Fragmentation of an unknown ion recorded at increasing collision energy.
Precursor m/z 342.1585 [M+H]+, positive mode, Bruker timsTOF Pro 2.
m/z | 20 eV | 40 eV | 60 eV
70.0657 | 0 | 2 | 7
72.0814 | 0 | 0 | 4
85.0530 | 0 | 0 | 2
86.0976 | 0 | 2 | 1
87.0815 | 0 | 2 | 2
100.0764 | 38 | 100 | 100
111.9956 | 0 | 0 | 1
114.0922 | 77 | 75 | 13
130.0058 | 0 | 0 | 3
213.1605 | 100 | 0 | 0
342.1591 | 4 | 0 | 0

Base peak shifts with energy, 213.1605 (C11H21N2O2+) first, then 100.0764 (C5H10NO+) at the top of the ramp.
Q: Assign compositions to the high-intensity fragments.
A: 213.1605 C11H21N2O2+, 114.0922 C6H12NO+, 100.0764 C5H10NO+
Q: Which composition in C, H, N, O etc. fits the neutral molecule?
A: C16H24ClN3O3
Q: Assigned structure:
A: CCC(C)(COc1ncccc1Cl)NC(=O)C1COCCN1C
Q: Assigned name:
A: N-{1-[(3-chloropyridin-2-yl)oxy]-2-methylbutan-2-yl}-4-methylmorpholine-3-carboxamide
